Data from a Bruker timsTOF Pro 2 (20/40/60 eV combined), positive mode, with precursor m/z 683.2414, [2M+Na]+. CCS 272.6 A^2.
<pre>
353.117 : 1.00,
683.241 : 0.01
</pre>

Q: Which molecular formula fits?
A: C15H18N6OS
